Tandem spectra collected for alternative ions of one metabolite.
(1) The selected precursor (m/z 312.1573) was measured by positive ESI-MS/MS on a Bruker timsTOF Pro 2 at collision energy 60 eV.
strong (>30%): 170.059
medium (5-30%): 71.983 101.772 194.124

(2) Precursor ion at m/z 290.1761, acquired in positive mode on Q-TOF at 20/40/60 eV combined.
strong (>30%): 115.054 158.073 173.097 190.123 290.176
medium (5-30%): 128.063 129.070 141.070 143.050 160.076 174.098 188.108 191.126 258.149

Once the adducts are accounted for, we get 289.1681 from 312.1573 as [M+Na]+; 289.1688 from 290.1761 as [M+H]+.
FORMULA: C17H23NO3
FRAGMENTS: from the [M+Na]+ precursor, 170.059 C11H8NO+
SMILES: COc1ccc2c(c1)C1(CC1)CN(C(=O)CC(C)OC)C2
